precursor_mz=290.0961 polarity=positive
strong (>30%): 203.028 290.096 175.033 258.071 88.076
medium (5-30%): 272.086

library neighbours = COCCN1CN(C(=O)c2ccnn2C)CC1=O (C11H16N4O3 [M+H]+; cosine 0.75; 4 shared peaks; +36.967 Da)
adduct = [M+H-CH3OH]+
formula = C15H19N3O3S
precursor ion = C14H16N3O2S+
smiles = COC(OC)C(C)NC(=O)Cc1csc(-c2ccccn2)n1
instrument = Bruker timsTOF Pro 2
collision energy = 20 eV
ccs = 178.3
